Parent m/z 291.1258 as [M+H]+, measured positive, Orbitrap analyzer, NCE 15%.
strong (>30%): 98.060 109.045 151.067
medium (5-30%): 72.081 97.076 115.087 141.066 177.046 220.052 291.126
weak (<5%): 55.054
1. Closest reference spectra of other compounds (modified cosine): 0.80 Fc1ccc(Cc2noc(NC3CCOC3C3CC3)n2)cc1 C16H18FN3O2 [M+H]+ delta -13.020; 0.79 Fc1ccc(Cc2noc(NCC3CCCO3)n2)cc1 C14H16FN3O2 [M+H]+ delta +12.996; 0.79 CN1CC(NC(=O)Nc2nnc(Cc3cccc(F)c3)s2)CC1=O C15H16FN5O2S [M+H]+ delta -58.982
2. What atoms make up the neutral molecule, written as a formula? C14H15FN4O2
3. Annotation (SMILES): O=C(Nc1nc(Cc2ccc(F)cc2)no1)N1CCCC1
